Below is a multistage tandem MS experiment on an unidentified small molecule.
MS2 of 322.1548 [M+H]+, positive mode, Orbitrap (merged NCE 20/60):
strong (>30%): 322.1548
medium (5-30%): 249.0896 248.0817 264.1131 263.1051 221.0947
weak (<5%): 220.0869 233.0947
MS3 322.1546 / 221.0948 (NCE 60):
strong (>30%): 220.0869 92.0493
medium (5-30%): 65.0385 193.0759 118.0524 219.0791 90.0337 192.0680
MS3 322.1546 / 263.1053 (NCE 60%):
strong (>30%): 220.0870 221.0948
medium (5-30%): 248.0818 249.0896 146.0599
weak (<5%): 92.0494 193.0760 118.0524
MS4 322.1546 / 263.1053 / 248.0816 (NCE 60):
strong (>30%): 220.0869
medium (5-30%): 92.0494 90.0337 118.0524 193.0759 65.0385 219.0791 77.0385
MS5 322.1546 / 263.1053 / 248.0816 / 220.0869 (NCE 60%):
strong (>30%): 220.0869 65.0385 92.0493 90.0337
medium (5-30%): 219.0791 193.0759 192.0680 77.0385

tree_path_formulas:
C19H20N3O2+, minus C5H9O2 gives C14H11N3+
C19H20N3O2+, minus C3H7O gives C16H13N3O+, minus CH3 gives C15H10N3O+, minus CO gives C14H10N3+
- Predicted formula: C19H19N3O2
- Molecular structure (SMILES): COc1ccc(-c2cn3c4ccccc4nc3n2CCCO)cc1
